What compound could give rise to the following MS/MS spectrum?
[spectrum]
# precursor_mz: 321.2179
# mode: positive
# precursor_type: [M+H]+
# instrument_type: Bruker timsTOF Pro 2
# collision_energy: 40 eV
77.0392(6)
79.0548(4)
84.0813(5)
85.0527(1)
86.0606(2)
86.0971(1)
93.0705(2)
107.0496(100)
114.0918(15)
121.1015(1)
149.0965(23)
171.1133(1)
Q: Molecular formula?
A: C18H28N2O3
Q: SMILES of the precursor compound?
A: CCN1CCOC(C(=O)N(C)Cc2cccc(OC(C)C)c2)C1
